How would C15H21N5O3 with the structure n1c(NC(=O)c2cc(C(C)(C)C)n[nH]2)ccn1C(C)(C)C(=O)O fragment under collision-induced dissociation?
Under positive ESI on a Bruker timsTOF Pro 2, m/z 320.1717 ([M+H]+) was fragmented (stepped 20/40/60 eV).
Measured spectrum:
over 30% at m/z 320.172	151.087.
5 to 30% at m/z 302.162	274.167	216.125	170.093	136.064	124.088	108.069.
up to 5% at m/z 256.157	200.094	95.024	84.056.
